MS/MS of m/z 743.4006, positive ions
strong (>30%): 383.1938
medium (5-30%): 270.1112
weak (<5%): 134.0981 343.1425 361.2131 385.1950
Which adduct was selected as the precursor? [2M+Na]+
Monoisotopic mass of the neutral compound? 360.2049
Top-ranked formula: C20H28N2O4
What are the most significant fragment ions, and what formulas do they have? 383.1938 C20H28N2NaO4+; 270.1112 C14H17NNaO3+; 134.0981 C9H12N+
Detected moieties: carboxylic acid, amide, lactam, benzene ring
Assigned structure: CCCC(CNC(=O)C1CCC(=O)N(c2ccc(C)c(C)c2)C1)C(=O)O
MS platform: Bruker timsTOF Pro 2
CE: 60 eV
Collision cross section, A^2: 265.2
